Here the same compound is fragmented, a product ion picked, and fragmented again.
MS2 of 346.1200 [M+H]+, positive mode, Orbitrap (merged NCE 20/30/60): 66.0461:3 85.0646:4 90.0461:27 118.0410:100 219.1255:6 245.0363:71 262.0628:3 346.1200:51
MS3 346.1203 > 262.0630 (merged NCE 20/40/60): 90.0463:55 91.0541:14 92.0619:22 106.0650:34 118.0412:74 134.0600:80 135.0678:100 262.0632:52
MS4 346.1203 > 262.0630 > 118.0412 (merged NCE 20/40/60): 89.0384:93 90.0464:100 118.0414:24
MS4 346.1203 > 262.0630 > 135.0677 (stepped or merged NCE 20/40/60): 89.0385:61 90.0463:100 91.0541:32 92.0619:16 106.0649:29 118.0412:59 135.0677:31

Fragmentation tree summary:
C19H21ClNO3+ -(C5H8O)-> C14H13ClNO2+ -(C6H4ClO)-> C8H9NO+
Give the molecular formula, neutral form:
C19H20ClNO3
Predicted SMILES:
O=C(NCC1CCCO1)c1ccc(COc2ccc(Cl)cc2)cc1
Name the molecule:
4-[(4-chlorophenoxy)methyl]-N-(tetrahydro-2-furanylmethyl)benzamide
